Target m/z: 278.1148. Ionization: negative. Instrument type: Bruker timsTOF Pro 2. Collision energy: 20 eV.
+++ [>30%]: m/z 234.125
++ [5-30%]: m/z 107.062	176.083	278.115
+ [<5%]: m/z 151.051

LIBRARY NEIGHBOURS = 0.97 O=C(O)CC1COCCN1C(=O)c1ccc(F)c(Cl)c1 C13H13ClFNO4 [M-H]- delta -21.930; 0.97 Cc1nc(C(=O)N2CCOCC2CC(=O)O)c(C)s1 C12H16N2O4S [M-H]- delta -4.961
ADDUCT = [M-H]-
FORMULA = C13H17N3O4
FRAGMENTS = 234.125 C12H16N3O2-; 176.083 C9H10N3O-; 107.062 C6H7N2-
SMILES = Cc1ncc(C(=O)N2CCOCC2CC(=O)O)c(C)n1
